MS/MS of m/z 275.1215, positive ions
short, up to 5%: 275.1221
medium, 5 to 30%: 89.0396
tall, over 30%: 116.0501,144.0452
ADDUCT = [M+H]+
FORMULA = C15H18N2OS
FRAGMENTS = 144.0452 C9H6NO+, 116.0501 C8H6N+
SMILES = CC1SCCN(C(=O)c2ccc3[nH]ccc3c2)C1C
INSTRUMENT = Bruker timsTOF Pro 2
COLLISION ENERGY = stepped 20/40/60 eV
CCS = 163.1
